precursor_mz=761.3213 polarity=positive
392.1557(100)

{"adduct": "[2M+Na]+", "formula": "C18H22F3N3O2", "instrument": "Bruker timsTOF Pro 2", "collision_energy": "stepped 20/40/60 eV", "ccs": "263.6"}
